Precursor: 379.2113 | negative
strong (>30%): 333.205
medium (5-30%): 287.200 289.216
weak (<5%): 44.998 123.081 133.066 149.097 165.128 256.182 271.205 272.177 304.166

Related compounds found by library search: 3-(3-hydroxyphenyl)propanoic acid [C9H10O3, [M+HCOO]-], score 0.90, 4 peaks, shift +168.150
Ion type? [M+HCOO]-
Predicted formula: C20H30O4
For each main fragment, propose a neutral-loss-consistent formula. 333.205 C20H29O4-, 289.216 C19H29O2-, 287.200 C19H27O2-, 272.177 C18H24O2-, 44.998 CHO2-
Neutral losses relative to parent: CH2O2 (formic acid from the adduct) to 333.205
In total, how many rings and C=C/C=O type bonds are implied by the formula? 6
Anyone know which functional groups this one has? lactone; alcohol
Which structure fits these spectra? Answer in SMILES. CC1C2=CC(=O)OC2(O)CC2C1CCC1C(C)(C)CCC(O)C21C
Instrument: Orbitrap ID-X
CE: stepped or merged NCE 15/20/60
